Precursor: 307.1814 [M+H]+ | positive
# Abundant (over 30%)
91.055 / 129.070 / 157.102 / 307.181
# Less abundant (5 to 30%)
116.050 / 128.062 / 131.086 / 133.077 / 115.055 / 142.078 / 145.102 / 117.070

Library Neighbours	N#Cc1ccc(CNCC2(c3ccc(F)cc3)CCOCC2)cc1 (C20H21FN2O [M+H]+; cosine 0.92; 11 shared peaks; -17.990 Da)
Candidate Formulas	C20H22N2O (+3.0 ppm), C15H28FO3P (-6.2 ppm), C15H22F4N2 (+7.2 ppm), C17H26N2OS (-8.0 ppm); 17 CHNOPSFCl formulas within 10 ppm
Formula	C20H22N2O
Smiles	N#Cc1ccc(CNCC2(c3ccccc3)CCOCC2)cc1
Instrument	Bruker timsTOF Pro 2
Collision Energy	20/40/60 eV combined
Ccs	180.3
